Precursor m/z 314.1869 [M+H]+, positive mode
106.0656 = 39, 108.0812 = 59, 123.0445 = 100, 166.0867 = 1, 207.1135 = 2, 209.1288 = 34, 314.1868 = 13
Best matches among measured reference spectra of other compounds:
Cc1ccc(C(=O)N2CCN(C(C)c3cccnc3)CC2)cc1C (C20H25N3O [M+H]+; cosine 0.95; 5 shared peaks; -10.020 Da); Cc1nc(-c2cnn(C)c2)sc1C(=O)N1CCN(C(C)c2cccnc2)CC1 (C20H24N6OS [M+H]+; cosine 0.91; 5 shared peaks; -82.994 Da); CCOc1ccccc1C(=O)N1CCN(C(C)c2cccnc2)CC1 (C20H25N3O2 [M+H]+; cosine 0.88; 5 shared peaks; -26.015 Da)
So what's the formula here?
C18H23N3O2
Q: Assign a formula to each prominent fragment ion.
209.1288 C11H17N2O2+, 123.0445 C7H7O2+, 108.0812 C7H10N+, 106.0656 C7H8N+
Anyone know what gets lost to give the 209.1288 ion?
C7H7N
What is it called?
1-(2,5-dimethylfuran-3-carbonyl)-4-[1-(pyridin-3-yl)ethyl]piperazine
Inferred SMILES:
CC(c1cccnc1)N1CCN(C(=O)c2cc(C)oc2C)CC1
MS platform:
Bruker timsTOF Pro 2
Collision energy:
20 eV
CCS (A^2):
180.2
